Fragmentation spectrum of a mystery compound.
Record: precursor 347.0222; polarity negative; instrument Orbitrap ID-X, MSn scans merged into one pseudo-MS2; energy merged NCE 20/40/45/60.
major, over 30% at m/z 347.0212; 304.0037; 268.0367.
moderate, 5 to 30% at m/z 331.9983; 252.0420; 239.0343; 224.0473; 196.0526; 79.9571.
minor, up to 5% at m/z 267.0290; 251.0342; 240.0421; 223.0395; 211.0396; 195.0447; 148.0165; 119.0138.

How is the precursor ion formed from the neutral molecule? [M-H]-
Q: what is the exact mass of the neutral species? 348.0304
Formula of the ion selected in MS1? C16H11O7S-
Note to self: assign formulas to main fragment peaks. 304.0037 C14H8O6S-; 224.0473 C14H8O3-; 79.9571 O3S-
m/z 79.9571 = O3S-
Neutral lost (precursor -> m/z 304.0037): C2H3O
Fingerprint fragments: 79.9571 = SO3 radical anion
Neutral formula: C16H12O7S
Ring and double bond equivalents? 11
Identify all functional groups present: phenol; methoxy; sulfonic acid; benzene ring
SMILES: COc1ccc(-c2coc3cc(O)ccc3c2=O)cc1S(=O)(=O)O
